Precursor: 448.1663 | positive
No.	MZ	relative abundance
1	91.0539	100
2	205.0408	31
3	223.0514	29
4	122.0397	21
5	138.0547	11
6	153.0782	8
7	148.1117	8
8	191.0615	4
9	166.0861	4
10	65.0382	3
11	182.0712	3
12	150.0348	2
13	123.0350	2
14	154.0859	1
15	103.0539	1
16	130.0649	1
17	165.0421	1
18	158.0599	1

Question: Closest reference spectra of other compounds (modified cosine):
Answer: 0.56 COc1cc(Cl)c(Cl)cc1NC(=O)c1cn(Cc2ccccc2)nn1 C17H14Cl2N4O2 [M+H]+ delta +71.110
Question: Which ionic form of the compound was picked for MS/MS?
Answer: [M+H]+
Question: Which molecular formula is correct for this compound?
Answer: C25H22FN3O4
Question: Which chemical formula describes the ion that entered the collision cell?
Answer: C25H23FN3O4+
Question: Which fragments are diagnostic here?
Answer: 91.0539 = benzyl/tropylium
Question: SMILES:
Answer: COc1ccc(OC)c(NC(=O)c2nn(-c3ccc(F)cc3)cc2OCc2ccccc2)c1
Question: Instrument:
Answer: Orbitrap ID-X
Question: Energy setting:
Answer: 60% (normalized)
